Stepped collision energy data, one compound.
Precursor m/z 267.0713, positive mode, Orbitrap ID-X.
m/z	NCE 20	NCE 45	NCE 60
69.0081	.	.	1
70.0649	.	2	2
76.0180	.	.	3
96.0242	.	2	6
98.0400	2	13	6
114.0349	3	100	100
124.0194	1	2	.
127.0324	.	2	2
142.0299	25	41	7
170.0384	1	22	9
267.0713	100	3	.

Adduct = [M+H]+
Fragments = 170.0384 C6H8N3OS+, 98.0400 C5H5FN+
Formula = C11H11FN4OS
Smiles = c1cc(C(=O)Nc2nnc(CCC)s2)ncc1F
